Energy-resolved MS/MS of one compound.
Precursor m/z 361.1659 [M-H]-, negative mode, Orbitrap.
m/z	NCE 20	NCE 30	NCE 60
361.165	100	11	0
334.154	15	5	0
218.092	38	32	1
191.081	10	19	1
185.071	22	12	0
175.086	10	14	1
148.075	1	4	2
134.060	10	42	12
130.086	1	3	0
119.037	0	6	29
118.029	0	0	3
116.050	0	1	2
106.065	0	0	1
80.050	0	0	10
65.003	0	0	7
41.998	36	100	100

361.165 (C21H21N4O2-) is most intense at low collision energy but is overtaken by 41.998 (CNO-) at high collision energy.
fragments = 218.092 C11H12N3O2-, 191.081 C10H11N2O2-, 185.071 C11H9N2O-, 175.086 C10H11N2O-, 41.998 CNO-
formula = C21H22N4O2
class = Indoles
smiles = Cc1noc2nc(C(C)C)cc(C(=O)NCCc3c[nH]c4ccccc34)c12
